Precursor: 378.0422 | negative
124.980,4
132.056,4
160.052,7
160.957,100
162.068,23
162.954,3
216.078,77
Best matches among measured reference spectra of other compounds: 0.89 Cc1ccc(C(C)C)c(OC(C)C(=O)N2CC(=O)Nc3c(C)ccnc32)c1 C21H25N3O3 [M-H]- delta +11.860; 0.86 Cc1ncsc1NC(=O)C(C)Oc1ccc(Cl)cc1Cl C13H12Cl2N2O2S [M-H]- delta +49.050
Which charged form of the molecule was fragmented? [M-H]-
Neutral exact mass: 379.0490
Provide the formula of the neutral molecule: C17H15Cl2N3O3
For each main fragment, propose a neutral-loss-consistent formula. 216.078 C11H10N3O2-; 162.068 C8H8N3O-; 160.957 C6H3Cl2O-
Which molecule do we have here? 4-[2-(2,3-dichlorophenoxy)propanoyl]-8-methyl-1H,2H,3H,4H-pyrido[2,3-b]pyrazin-2-one
Which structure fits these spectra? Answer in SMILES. Cc1ccnc2c1NC(=O)CN2C(=O)C(C)Oc1cccc(Cl)c1Cl
Instrument: Bruker timsTOF Pro 2
Which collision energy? 40 eV
CCS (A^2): 185.2
